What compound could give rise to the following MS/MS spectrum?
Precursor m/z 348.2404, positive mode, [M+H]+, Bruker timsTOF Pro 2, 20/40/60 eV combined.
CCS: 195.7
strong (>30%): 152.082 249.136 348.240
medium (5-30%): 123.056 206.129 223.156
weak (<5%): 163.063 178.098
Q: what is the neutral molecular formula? C18H29N5O2. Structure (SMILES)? COc1nc(C)cc(N2CCC(NC(=O)NC3CCCCC3)CC2)n1.
